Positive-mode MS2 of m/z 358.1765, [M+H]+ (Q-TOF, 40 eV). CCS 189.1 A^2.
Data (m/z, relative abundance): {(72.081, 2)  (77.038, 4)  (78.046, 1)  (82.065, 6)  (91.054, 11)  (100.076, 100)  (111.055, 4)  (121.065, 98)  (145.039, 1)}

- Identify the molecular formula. C19H23N3O4
- SMILES: COc1cccc(CC(=O)N2CCOC(C)C2c2nc(C3CC3)no2)c1
